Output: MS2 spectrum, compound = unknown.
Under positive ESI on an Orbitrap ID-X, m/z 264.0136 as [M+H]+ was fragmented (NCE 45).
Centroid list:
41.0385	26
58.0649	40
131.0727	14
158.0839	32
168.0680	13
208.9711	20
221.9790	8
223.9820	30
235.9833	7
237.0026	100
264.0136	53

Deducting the [M+H]+ adduct from the precursor gives 264.0136 - 1.0073 = 263.0063 Da.
Allowing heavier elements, C11H10BrN3 fits at +2.0 ppm (RDBE 8).
Top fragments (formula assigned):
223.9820 C8H7BrN3+, loss of C3H4
208.9711 C8H6BrN2+, loss of C3H5N
168.0680 C11H8N2+, loss of BrH3N
58.0649 C3H8N+, loss of C8H3BrN2
41.0385 C3H5+, loss of C8H6BrN3
Substructures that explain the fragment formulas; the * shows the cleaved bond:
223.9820 *Nc1ncnc2ccc(Br)cc12
208.9711 *c1ncnc2ccc(Br)cc12
58.0649 *NCC=C
Identify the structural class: Organoheterocyclic compounds > Diazanaphthalenes > Benzodiazines
The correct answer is SMER28, C11H10BrN3, SMILES c1(NCC=C)ncnc2ccc(Br)cc12.
